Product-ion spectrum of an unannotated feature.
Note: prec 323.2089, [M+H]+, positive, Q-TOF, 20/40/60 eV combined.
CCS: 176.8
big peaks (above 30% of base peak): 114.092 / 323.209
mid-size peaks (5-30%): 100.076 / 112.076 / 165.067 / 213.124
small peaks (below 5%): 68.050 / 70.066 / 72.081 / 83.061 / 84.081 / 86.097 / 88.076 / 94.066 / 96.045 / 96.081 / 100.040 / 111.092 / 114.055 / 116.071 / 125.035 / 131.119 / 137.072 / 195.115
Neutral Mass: 322.2005
Precursor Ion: C16H27N4O3+
Fragments: 114.092 C6H12NO+, 112.076 C6H10NO+, 100.076 C5H10NO+
Diagnostic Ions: 100.076 = methylene-morpholinium
Formula: C16H26N4O3
Rdbe: 6
Smiles: CN1CCOC(CNC(=O)CCc2nc(C3CCCC3)no2)C1
Name: 3-(3-cyclopentyl-1,2,4-oxadiazol-5-yl)-N-[(4-methylmorpholin-2-yl)methyl]propanamide
